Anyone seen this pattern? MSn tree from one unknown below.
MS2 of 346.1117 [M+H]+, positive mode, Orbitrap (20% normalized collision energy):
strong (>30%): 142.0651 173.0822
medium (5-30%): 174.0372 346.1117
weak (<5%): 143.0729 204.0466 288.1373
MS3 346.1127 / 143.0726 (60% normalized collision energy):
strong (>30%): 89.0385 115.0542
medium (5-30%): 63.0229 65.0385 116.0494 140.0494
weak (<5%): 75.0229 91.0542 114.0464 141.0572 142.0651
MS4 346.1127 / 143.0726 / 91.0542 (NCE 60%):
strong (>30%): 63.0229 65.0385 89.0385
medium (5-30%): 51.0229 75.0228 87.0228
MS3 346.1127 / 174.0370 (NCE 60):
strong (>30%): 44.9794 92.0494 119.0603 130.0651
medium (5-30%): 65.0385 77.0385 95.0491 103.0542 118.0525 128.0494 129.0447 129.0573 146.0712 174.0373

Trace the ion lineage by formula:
C19H16N5S+, minus C9H7N4S gives C10H9N+
C19H16N5S+, minus C9H8N4 gives C10H8NS+
FORMULA	C19H15N5S
SMILES	Cn1c2ccccc2n2c(SCc3cnc4ccccc4c3)nnc12
